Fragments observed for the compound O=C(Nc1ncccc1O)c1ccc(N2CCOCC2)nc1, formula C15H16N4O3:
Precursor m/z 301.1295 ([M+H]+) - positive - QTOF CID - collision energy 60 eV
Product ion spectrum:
191.082 (1.00) C10H11N2O2+, 136.076 (0.73), 78.034 (0.53) C5H4N+, 86.061 (0.44) C4H8NO+, 92.050 (0.30), 119.061 (0.23) C7H7N2+, 80.050 (0.13) C5H6N+, 93.045 (0.09) C5H5N2+, 106.066 (0.09), 106.053 (0.08) C6H6N2+, 91.030 (0.08) C5H3N2+, 133.076 (0.06) C8H9N2+, 118.053 (0.06) C7H6N2+, 107.060 (0.06) C6H7N2+, 77.039 (0.05), 79.055 (0.05), 108.081 (0.05)
